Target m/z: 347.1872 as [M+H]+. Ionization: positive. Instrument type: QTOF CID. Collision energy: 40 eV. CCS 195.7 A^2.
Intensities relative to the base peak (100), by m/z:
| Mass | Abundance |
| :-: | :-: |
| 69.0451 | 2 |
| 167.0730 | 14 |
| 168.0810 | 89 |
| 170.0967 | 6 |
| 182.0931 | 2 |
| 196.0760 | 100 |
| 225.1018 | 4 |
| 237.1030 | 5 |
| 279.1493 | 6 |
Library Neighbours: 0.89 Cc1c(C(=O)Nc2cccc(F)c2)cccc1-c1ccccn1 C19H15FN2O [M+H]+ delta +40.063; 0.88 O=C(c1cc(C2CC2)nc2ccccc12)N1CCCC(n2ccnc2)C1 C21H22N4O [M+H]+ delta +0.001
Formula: C21H22N4O
Precursor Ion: C21H23N4O+
Rdbe: 13
Name: 2-cyclopropyl-4-[4-(1H-imidazol-1-yl)piperidine-1-carbonyl]quinoline
Smiles: O=C(c1cc(C2CC2)nc2ccccc12)N1CCC(n2ccnc2)CC1
